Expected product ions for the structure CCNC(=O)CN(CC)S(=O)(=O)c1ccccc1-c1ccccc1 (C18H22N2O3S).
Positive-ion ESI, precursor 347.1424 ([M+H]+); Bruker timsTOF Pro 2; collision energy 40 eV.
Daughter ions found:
minor: m/z 231.048 [C13H11O2S+], 199.021 [C12H7OS+], 184.052, 161.043, 151.055 [C12H7+]
moderate: m/z 200.030 [C12H8OS+], 171.027 [C11H7S+], 168.058, 166.078, 165.071
major: m/z 217.033 [C12H9O2S+], 153.071 [C12H9+], 152.063 [C12H8+]
